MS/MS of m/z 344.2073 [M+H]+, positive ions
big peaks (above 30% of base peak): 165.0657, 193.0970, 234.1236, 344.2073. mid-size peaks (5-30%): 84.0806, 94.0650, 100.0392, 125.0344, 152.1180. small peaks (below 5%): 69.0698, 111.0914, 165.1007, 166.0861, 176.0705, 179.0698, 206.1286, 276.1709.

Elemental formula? C18H25N5O2. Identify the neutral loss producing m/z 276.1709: C3H4N2. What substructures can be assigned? amide, piperidine, pyrazole. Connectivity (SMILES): C1CCCC1c1noc(CCC(=O)N2CCC(n3cccn3)CC2)n1. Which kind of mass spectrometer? Orbitrap ID-X. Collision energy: NCE 20%.
